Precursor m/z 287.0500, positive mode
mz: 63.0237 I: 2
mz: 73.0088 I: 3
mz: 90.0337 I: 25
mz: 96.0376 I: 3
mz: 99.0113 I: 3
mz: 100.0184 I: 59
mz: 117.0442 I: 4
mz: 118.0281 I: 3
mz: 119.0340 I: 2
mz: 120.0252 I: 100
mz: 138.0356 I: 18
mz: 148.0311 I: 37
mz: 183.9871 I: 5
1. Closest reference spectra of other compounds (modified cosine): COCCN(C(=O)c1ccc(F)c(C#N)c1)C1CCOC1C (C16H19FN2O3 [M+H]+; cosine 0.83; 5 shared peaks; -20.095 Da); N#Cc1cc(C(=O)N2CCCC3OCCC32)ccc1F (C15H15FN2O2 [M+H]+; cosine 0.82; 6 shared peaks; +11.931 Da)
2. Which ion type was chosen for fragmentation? [M+H]+
3. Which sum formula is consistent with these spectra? C11H11FN2O4S
4. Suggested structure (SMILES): CC(CC(=O)O)NS(=O)(=O)c1cccc(F)c1C#N
5. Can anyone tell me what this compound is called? (3R)-3-(2-cyano-3-fluorobenzenesulfonamido)butanoic acid
6. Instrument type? Bruker timsTOF Pro 2
7. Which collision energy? 60 eV
8. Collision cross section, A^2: 153.1
